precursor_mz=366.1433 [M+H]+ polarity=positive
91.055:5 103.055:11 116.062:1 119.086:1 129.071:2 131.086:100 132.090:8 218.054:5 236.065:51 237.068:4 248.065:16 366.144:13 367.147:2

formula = C18H18F3N3O2
smiles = CN(CC1(c2ccccc2)CC1)C(=O)c1ccc(OCC(F)(F)F)nn1
instrument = Bruker timsTOF Pro 2
collision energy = 20 eV
ccs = 177.1
